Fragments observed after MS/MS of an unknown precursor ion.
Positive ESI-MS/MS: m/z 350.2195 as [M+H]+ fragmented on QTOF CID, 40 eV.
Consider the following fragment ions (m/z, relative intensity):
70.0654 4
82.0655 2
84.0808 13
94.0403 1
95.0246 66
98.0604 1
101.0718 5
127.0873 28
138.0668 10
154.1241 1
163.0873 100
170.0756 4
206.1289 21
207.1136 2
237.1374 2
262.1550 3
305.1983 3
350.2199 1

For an [M+H]+ ion, the uncharged species has mass 350.2195 - 1.0073 = 349.2122 Da.
Accurate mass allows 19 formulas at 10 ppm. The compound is C17H27N5O3 (+2.4 ppm, 7 rings plus double bonds).
MS2 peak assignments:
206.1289 C11H16N3O+, loss of C6H12N2O2
163.0873 C9H11N2O+, loss of C8H17N3O2
138.0668 C6H8N3O+, loss of C11H20N2O2
127.0873 C6H11N2O+, loss of C11H17N3O2
101.0718 C4H9N2O+, loss of C13H19N3O2
95.0246 C4H3N2O+, loss of C13H25N3O2
84.0808 C5H10N+, loss of C12H18N4O3
Putative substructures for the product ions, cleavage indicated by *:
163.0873 *C(=O)c1ccn(C2CCCC2)n1
101.0718 *CN(C)CC(N)=O
95.0246 *C(=O)c1ccn(*)n1
Compound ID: 2-({[4-(1-cyclopentyl-1H-pyrazole-3-carbonyl)morpholin-2-yl]methyl}(methyl)amino)acetamide; molecular formula C17H27N5O3; SMILES CN(CC(N)=O)CC1CN(C(=O)c2ccn(C3CCCC3)n2)CCO1
